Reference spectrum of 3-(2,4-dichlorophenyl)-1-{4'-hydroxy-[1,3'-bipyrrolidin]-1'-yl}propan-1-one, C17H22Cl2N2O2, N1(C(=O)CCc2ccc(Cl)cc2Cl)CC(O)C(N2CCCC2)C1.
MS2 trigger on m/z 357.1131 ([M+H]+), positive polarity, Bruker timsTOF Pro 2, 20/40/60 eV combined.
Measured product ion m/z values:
mass/charge,Abund,assignment
68.0497,18,C4H6N+
70.0653,9,C4H8N+
72.0810,12,C4H10N+
84.0810,18,C5H10N+
113.1081,26,C6H13N2+
137.0160,12,C8H6Cl+
157.1343,37,C8H17N2O+
158.9770,27,C7H5Cl2+
172.9925,25,C8H7Cl2+
357.1137,100,C17H23Cl2N2O2+
CCS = 170.5
